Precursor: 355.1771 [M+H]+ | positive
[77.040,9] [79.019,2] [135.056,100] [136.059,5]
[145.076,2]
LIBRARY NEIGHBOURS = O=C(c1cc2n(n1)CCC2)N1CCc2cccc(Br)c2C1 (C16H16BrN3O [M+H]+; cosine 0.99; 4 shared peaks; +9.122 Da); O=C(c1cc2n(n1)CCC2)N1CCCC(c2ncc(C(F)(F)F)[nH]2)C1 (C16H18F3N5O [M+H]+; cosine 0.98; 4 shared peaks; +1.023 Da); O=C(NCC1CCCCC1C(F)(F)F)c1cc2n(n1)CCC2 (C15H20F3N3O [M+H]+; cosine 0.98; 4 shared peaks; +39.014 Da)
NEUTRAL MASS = 354.1692
CANDIDATE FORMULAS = C19H22N4O3 (+1.8 ppm), C18H27ClN2O3 (-3.4 ppm), C16H23F5N2O (-9.1 ppm); 53 CHNOPSFCl formulas within 10 ppm
FORMULA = C19H22N4O3
GROUPS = amide, benzene ring, morpholine, pyrazole
SMILES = Cc1ccc(NC(=O)c2cc3n(n2)CCC3)cc1C(=O)N1CCOCC1
INSTRUMENT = Bruker timsTOF Pro 2
COLLISION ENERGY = 60 eV
CCS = 192.6
